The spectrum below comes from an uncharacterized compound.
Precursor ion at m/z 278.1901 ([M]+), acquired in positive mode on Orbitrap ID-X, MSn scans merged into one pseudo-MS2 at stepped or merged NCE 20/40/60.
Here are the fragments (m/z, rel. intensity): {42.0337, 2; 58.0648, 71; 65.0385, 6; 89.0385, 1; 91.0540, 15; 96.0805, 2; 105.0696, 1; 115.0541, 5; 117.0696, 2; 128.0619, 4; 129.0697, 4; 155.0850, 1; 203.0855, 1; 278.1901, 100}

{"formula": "C20H24N+", "smiles": "C[N+]1(C)CCC(=C(c2ccccc2)c2ccccc2)CC1", "name": "Diphemanil"}
